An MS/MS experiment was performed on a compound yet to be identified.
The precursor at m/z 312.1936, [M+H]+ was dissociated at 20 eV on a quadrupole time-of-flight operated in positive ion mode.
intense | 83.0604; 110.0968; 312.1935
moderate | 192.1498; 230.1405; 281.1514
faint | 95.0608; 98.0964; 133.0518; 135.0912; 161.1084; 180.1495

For [M+H]+ the neutral molecule weighs 312.1936 - 1.0073 = 311.1863.
10 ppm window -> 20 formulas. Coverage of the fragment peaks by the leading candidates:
C16H21N7 +1.5 ppm, 97%
C13H22FN7O -2.1 ppm, 83%
C15H26ClN5 -4.3 ppm, 82%
C9H26N7O3P +9.2 ppm, 87%
Top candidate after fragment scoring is C16H21N7 at +1.5 ppm with RDBE 10.
Explaining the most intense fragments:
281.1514 C15H17N6+, loss of methylamine (CH5N)
230.1405 C12H16N5+, loss of C4H6N2
192.1498 C11H18N3+, loss of C5H4N4
110.0968 C7H12N+, loss of C9H10N6
83.0604 C4H7N2+, loss of C12H15N5
For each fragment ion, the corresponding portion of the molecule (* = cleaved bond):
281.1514 *CCCC(CNc1nccnc1C#N)C(*)c1cncn1C
230.1405 *C1C(CNc2nccnc2C#N)CCCN1C
192.1498 *CC1CCCN(C)C1c1cncn1C
110.0968 *CC1CCCN(C)C1*
Identification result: 3-({[(2R,3S)-1-methyl-2-(1-methyl-1H-imidazol-5-yl)piperidin-3-yl]methyl}amino)pyrazine-2-carbonitrile (C16H21N7) with SMILES N(CC1CCCN(C)C1c1cncn1C)c1nccnc1C#N.
